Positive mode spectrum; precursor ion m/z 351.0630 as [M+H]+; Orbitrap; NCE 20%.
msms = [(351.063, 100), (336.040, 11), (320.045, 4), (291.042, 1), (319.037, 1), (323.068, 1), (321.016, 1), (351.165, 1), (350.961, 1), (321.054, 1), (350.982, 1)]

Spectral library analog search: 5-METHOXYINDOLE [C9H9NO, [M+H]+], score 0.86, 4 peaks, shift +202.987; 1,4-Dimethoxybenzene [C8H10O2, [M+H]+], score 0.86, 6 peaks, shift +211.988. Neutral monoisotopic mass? 350.0557. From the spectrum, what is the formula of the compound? C17H15ClO6. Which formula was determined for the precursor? C17H16ClO6+. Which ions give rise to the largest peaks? 336.040 C16H13ClO6+; 320.045 C16H13ClO5+. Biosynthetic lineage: Polyketides > Aromatic polyketides > Griseofulvins. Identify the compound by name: Dehydrogriseofulvin. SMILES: COC1=CC(=O)C=C(C)C12Oc1c(Cl)c(OC)cc(OC)c1C2=O. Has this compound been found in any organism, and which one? Penicillium concentricum.
